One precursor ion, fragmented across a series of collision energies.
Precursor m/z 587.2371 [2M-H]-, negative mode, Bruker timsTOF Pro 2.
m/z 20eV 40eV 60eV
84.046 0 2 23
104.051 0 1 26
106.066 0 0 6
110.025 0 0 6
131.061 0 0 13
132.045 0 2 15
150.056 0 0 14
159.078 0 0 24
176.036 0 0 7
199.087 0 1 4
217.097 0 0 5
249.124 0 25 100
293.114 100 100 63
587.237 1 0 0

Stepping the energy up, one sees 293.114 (C14H17N2O5-) lose its lead to 249.124 (C13H17N2O3-).
Formula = C14H18N2O5
Smiles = COC1COCC1NC(=O)NCc1ccc(C(=O)O)cc1
